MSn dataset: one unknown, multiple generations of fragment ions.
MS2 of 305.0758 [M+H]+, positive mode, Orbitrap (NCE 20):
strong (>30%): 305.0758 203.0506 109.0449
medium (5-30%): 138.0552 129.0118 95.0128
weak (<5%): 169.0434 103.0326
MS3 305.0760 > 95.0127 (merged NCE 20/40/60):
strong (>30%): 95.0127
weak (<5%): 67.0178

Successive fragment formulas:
C15H14FN2O2S+ -(C10H11FN2S)-> C5H3O2+
Question: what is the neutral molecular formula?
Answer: C15H13FN2O2S
Question: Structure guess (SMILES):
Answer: O=C(c1ccco1)N1CCN=C1SCc1cccc(F)c1
